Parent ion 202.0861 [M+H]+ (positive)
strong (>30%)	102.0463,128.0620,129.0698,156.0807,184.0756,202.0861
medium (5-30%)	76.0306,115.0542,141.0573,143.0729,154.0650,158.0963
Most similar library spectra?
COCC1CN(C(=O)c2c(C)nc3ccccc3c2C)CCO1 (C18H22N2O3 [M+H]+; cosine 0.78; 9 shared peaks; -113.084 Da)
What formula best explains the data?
C12H11NO2
Which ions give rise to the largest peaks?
184.0756 C12H10NO+, 158.0963 C11H12N+, 156.0807 C11H10N+, 154.0650 C11H8N+, 143.0729 C10H9N+
Structure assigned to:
2,4-dimethylquinoline-3-carboxylic Acid
In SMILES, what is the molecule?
Cc1nc2ccccc2c(C)c1C(=O)O
Instrument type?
Orbitrap ID-X, MSn scans merged into one pseudo-MS2
CE:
merged NCE 20/40/45/60
